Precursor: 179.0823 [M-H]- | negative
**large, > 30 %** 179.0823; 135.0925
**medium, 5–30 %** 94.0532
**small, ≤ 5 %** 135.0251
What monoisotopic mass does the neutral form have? 180.0899. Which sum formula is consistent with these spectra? C9H12N2O2. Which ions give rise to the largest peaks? 135.0925 C8H11N2-, 94.0532 C5H6N2-. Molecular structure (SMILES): Cc1ncc2n1CCC(C(=O)O)C2. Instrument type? Orbitrap ID-X. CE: NCE 20/30/60 merged.
